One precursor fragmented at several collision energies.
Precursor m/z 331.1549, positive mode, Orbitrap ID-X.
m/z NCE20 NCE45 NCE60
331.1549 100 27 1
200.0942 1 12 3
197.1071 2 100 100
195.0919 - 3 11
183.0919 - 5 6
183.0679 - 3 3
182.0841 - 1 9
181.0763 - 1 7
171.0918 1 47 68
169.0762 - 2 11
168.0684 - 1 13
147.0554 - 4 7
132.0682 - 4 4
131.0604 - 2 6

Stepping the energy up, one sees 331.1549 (C20H19N4O+) lose its lead to 197.1071 (C13H13N2+).
1. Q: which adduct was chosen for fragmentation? [M+H]+
2. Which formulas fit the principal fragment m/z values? 200.0942 C12H12N2O+, 197.1071 C13H13N2+, 195.0919 C13H11N2+, 171.0918 C11H11N2+, 169.0762 C11H9N2+, 168.0684 C11H8N2+
3. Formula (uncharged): C20H18N4O
4. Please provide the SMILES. c1cnc2nc(C3CCN(c4nccc5occc45)CC3)ccc2c1
